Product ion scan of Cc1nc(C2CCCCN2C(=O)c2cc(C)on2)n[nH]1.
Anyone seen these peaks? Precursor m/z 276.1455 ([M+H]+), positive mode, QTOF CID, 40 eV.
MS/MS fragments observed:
        MZ       Int. Annotation
  150.1032      1.000   C8H12N3+
  110.0243      0.911   C5H4NO2+
  122.0721      0.327    C6H8N3+
  193.1072      0.220  C9H13N4O+
   96.0565      0.210    C4H6N3+
  135.0795      0.158
  136.0875      0.157   C7H10N3+
   92.0501      0.157     C6H6N+
  134.0721      0.150    C7H8N3+
  148.0874      0.146   C8H10N3+
  110.0726      0.140    C5H8N3+
  123.0794      0.123
